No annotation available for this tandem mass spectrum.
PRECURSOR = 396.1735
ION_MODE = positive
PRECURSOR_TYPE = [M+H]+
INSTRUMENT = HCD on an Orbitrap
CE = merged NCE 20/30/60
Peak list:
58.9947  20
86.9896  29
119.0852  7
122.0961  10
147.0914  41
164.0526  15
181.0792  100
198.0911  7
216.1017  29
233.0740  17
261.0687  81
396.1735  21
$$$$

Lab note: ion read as [M+H]+, so M = 396.1735 - 1.0073 = 395.1662 Da.
51 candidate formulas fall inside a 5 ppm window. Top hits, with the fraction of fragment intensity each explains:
C12H23F2N9O2S -0.3 ppm, 95%
C14H21N9O5 -0.9 ppm, 86%
C22H25N3O2S -1.3 ppm, 100%
C14H27ClFN7OS -2.1 ppm, 93%
Of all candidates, C22H25N3O2S explains the product ions best (-1.3 ppm, RDBE 12).
Proposed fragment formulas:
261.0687 C13H13N2O2S+, loss of C9H13N
216.1017 C13H14NO2+, loss of C9H12N2S
181.0792 C9H13N2S+, loss of C13H13NO2
147.0914 C9H11N2+, loss of C13H15NO2S
86.9896 C3H3OS+, loss of C19H23N3O
Rough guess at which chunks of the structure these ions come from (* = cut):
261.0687 *C(=O)CC1SC(Nc2ccc(C)c(C)c2)=NC1=O
216.1017 *C(=O)C(*)CC(=O)Nc1c(C)cc(C)cc1C
181.0792 *N=C(Nc1ccc(C)c(C)c1)S*
147.0914 *N=C(*)Nc1ccc(C)c(C)c1
Output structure c1c(NC2=NC(=O)C(CC(=O)Nc3c(C)cc(C)cc3C)S2)ccc(C)c1C, formula C22H25N3O2S.
